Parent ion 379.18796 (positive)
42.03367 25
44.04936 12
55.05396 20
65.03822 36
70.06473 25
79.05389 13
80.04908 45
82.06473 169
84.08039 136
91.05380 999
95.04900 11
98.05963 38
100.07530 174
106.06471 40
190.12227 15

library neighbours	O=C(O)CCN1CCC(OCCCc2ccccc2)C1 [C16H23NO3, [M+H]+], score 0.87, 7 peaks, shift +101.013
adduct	[M+H]+
neutral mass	378.1804
candidate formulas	C20H22N6O2 (+0.7 ppm), C17H23FN6O3 (-2.3 ppm), C17H28F6S (-2.4 ppm), C12H26N8O4S (+2.4 ppm); 42 CHNOPSFCl formulas within 5 ppm
formula	C20H22N6O2
precursor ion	C20H23N6O2+
smiles	O=C(CN1CCC(OCc2ccccc2)C1)Nc1cccc(-c2nn[nH]n2)c1
instrument	Orbitrap ID-X
collision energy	NCE 60
